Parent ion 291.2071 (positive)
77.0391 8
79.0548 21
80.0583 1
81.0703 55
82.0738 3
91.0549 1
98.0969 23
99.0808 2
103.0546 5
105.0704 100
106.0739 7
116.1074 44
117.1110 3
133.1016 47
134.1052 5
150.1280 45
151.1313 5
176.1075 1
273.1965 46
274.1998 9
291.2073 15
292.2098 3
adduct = [M+H]+
formula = C17H26N2O2
precursor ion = C17H27N2O2+
fragments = 133.1016 C10H13+; 105.0704 C8H9+; 81.0703 C6H9+
diagnostic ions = 77.0391 = phenyl
smiles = Cc1cccc(C(C)CNC(=O)NCC2CCC(O)C2)c1
instrument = Bruker timsTOF Pro 2
collision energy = 20/40/60 eV combined
ccs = 169.0
